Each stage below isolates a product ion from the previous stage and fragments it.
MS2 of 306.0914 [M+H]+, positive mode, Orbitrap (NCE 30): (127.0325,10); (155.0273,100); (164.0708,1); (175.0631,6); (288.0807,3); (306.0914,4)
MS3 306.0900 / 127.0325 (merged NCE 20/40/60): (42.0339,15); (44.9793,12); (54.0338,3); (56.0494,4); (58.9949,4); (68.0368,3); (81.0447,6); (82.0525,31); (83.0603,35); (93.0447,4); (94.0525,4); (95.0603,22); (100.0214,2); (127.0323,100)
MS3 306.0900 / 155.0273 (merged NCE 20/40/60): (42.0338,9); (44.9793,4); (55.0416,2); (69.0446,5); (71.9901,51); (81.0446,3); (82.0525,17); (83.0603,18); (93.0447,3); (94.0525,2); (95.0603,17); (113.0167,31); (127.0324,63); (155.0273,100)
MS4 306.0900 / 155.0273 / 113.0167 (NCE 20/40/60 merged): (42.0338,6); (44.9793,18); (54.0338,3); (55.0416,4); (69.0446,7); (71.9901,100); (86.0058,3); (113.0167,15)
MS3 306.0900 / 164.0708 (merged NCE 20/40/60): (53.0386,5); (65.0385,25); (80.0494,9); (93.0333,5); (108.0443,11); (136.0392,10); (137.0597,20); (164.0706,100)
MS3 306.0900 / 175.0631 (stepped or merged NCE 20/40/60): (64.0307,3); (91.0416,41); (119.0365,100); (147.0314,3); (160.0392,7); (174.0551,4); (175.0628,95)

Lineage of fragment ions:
C14H16N3O3S+, minus C9H9NO3 gives C5H7N2S+
C14H16N3O3S+, minus C8H9NO2 gives C6H7N2OS+, minus C2H2O gives C4H5N2S+
C14H16N3O3S+, minus C5H6N2OS gives C9H10NO2+
C14H16N3O3S+, minus C4H7N2OS gives C10H9NO2+
Composition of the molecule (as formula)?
C14H15N3O3S
Annotation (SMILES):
C(=O)(CSc1nccn1C)Nc1ccc2c(c1)OCCO2
